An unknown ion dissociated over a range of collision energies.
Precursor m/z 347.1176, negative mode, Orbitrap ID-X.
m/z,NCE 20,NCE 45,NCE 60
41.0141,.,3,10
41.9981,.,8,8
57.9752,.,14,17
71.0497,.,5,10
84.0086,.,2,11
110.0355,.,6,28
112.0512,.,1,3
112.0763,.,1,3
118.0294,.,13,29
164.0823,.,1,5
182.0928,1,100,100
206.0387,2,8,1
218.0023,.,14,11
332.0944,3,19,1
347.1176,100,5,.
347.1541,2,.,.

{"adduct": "[M-H]-", "fragments": "332.0944 C15H16N4O3S-; 218.0023 C9H4N3O2S-; 84.0086 C3H2NO2-; 41.0141 CHN2-", "formula": "C16H20N4O3S", "smiles": "COc1ccc(-c2nnc(NC(=O)N3CC(O)C(C)(C)C3)s2)cc1", "name": "4-hydroxy-N-[5-(4-methoxyphenyl)-1,3,4-thiadiazol-2-yl]-3,3-dimethylpyrrolidine-1-carboxamide"}
